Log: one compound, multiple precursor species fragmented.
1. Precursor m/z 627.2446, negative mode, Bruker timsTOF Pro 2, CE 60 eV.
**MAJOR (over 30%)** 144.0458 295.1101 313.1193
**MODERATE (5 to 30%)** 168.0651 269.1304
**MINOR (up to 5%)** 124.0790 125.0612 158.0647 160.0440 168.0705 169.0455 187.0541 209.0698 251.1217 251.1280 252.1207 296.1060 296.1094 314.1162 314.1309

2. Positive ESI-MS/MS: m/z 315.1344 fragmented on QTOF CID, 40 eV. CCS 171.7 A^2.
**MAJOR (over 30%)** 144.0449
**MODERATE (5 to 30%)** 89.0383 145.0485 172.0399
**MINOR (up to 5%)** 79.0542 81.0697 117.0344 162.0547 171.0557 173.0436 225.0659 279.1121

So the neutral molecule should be 314.1259 from 627.2446 as [2M-H]-; 314.1271 from 315.1344 as [M+H]+.
Q: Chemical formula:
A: C17H18N2O4
Q: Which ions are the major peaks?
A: from the [M+H]+ precursor, 172.0399 C10H6NO2+; 171.0557 C10H7N2O+; 144.0449 C9H6NO+; 89.0383 C7H5+; 81.0697 C6H9+
Q: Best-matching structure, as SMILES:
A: O=C(NC1CCCC(C(=O)O)C1)c1cc2ccccc2c(=O)[nH]1
